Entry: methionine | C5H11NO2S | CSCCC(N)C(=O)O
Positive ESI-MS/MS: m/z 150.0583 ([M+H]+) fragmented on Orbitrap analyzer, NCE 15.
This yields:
> 30 %: 56.0493, 104.0527, 133.0318, 150.0582 | 5–30 %: 61.0105, 102.0548 | ≤ 5 %: 74.0598, 87.0261
